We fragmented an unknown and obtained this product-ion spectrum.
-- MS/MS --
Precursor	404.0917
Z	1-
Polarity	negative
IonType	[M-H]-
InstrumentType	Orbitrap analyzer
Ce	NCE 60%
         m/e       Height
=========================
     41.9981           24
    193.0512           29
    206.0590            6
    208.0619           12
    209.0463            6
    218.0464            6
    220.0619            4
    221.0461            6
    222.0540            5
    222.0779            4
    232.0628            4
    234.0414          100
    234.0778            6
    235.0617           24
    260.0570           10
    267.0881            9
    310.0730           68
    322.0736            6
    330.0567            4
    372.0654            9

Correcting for [M-H]-, the parent compound comes out at 404.0917 + 1.0073 = 405.0990 Da.
Of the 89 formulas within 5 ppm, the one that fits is C21H16ClN5O2 (-0.7 ppm, RDBE 16).
Fragment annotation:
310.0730 C18H8N5O-, loss of C3H7ClO
260.0570 C14H6N5O-, loss of C7H9ClO
235.0617 C13H7N4O-, loss of C8H8ClNO
234.0414 C12H4N5O-, loss of C9H11ClO
208.0619 C11H6N5-, loss of C10H9ClO2
193.0512 C11H5N4-, loss of C10H10ClNO2
41.9981 CNO-, loss of C20H15ClN4O; cyanate
Pieces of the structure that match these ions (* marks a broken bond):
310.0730 *c1ccccc1C(=O)Nc1c(C#N)c2nc3ccccc3nc2n1*
260.0570 *CCn1c(NC(*)=O)c(C#N)c2nc3ccccc3nc21
235.0617 *OCCn1c(*)c(C#N)c2nc3ccccc3nc21
234.0414 *C(=O)Nc1c(C#N)c2nc3ccccc3nc2n1*
All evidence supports C21H16ClN5O2 with the connectivity COCCn1c(NC(=O)c2ccccc2Cl)c(C#N)c2nc3ccccc3nc21.
